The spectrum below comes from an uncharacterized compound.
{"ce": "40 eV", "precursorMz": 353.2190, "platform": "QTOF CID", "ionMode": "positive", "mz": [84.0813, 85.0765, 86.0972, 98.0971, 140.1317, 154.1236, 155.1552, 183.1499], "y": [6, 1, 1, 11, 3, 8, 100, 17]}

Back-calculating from [M+H]+, 353.2190 - 1.0073 yields a neutral mass of 352.2117 Da.
Accurate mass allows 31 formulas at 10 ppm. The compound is C17H28N4O4 (+1.9 ppm, 6 rings plus double bonds).
Fragment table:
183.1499 C10H19N2O+, loss of C7H10N2O3
155.1552 C9H19N2+, loss of C8H10N2O4
154.1236 C9H16NO+, loss of C8H13N3O3
98.0971 C6H12N+, loss of C11H17N3O4
84.0813 C5H10N+, loss of C12H19N3O4
Annotated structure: 4-{[5-(3-methoxyoxolan-3-yl)-1,3,4-oxadiazol-2-yl]methyl}-3,3-dimethyl-1-propylpiperazin-2-one (C17H28N4O4), C1COCC1(OC)c1nnc(CN2CCN(CCC)C(=O)C2(C)C)o1
